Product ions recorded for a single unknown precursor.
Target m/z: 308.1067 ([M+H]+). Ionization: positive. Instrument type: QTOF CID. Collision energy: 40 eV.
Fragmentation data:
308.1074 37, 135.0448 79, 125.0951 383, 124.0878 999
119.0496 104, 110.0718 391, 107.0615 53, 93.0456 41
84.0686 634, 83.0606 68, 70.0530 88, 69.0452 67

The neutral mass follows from [M+H]+ as 308.1067 - 1.0073 = 307.0994 Da.
Got 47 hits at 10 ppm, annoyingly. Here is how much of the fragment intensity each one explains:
C14H17N3O3S +1.2 ppm, 100%
C14H15ClFN5 -1.9 ppm, 100%
C9H12F3N7O2 -3.4 ppm, 100%
C11H15F2N3O5 +4.7 ppm, 100%
C12H14FN7S -6.9 ppm, 100%
Fragment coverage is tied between C14H17N3O3S and C14H15ClFN5; the assignment is C14H17N3O3S (+1.2 ppm, RDBE 8).
Identify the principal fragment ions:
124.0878 C6H10N3+, loss of C8H8O3S
119.0496 C8H7O+, loss of C6H11N3O2S
110.0718 C5H8N3+, loss of C9H10O3S
107.0615 C6H7N2+, loss of C8H11NO3S
83.0606 C4H7N2+, loss of C10H11NO3S
Fragments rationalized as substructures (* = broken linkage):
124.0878 *Nc1cn(C)nc1CC
119.0496 *c1ccc2c(c1)CCO2
107.0615 *c1cn(C)nc1CC
83.0606 *c1cn(C)nc1*
Spectrum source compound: CCc1nn(C)cc1NS(=O)(=O)c1ccc2c(c1)CCO2, C14H17N3O3S.
